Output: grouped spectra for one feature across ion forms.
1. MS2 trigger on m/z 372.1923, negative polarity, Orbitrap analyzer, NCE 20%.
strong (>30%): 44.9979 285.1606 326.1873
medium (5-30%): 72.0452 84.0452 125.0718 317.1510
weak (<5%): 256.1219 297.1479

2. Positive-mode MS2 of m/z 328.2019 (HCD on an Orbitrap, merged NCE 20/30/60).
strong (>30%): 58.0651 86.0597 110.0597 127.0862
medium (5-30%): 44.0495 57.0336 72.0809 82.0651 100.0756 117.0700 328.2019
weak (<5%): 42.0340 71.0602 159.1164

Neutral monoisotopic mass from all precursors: 327.1941 from 372.1923 as [M+HCOO]-, 327.1946 from 328.2019 as [M+H]+.
Formula	C19H25N3O2
Fragments	from the [M+H]+ precursor, 127.0862 C6H11N2O+, 117.0700 C9H9+, 110.0597 C6H8NO+, 86.0597 C4H8NO+, 58.0651 C3H8N+
Smiles	CCc1onc(C)c1NC(=O)NCC1CCc2ccccc2CC1
